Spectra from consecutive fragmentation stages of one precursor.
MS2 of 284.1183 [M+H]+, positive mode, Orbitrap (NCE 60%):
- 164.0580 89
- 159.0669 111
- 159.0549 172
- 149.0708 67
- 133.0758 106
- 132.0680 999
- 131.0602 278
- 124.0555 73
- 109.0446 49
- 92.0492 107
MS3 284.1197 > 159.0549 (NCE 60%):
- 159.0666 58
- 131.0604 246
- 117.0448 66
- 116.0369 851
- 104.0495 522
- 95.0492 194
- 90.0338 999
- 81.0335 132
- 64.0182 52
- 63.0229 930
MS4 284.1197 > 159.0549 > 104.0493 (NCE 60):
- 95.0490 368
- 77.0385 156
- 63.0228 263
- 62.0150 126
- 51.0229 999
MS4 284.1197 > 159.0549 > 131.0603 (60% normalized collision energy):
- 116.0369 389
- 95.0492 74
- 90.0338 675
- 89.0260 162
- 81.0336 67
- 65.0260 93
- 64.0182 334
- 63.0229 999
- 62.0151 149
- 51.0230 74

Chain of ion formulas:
C16H15FN3O+ -(C7H8FN)-> C9H7N2O+ -(C2HNO)-> C7H6N+
C16H15FN3O+ -(C7H8FN)-> C9H7N2O+ -(CO)-> C8H7N2+
{"formula": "C16H14FN3O", "smiles": "Cc1ccc(F)cc1NC(=O)c1ccc2c(c1)ncn2C", "name": "N-(5-fluoro-2-methylphenyl)-1-methyl-1H-1,3-benzodiazole-5-carboxamide"}
